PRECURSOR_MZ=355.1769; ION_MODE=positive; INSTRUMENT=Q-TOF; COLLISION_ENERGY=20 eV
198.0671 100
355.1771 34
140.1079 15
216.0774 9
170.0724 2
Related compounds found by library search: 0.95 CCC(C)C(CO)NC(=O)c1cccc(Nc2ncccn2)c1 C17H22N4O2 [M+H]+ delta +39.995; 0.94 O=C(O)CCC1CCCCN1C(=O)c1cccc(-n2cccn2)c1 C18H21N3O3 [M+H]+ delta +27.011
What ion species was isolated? [M+H]+
What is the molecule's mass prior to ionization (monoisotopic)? 354.1692
Formula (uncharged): C19H22N4O3
Identify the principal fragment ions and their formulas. 198.0671 C11H8N3O+; 140.1079 C8H14NO+
Which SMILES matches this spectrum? O=C(O)CCC1CCCCN1C(=O)c1cccc(Nc2cnccn2)c1
